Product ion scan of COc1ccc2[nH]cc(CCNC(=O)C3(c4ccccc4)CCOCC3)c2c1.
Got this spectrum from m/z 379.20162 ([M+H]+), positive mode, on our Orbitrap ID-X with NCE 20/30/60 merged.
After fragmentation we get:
{91.05377, 432} C7H7+|{105.06939, 215} C8H9+|{117.06943, 194} C9H9+|{131.08507, 336} C10H11+|{159.06729, 171} C10H9NO+|{161.09571, 999} C11H13O+|{174.09098, 850} C11H12NO+|{379.20131, 442} C23H27N2O3+
